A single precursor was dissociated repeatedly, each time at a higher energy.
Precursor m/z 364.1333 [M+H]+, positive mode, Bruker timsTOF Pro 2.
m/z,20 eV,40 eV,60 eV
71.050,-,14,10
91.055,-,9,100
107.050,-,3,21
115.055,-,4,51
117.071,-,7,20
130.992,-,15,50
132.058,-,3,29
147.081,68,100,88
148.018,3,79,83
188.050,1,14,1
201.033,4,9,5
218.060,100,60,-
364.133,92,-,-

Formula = C17H21N3O4S
Smiles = C1(n2cc(S(=O)(=O)NC3CCc4c(OC)cccc43)cn2)CCOC1
